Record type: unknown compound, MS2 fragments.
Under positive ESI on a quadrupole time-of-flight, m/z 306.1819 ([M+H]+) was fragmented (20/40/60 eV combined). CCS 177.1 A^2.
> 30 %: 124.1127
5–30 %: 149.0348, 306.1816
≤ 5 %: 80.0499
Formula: C16H23N3O3
Smiles: c1(C)cc(NC(=O)C(C2CC2)N2CCCC2)c(C(=O)OC)[nH]1
